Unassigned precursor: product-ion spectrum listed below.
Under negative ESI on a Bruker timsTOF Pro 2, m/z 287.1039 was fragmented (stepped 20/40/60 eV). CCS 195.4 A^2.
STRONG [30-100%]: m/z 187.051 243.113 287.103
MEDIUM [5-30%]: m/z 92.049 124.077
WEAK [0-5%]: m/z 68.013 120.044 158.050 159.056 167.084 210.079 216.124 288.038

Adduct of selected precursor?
[M-H]-
Composition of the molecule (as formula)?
C15H16N2O4
Assigned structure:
CC(C)(C)c1nc(C(=O)Nc2cccc(C(=O)O)c2)co1
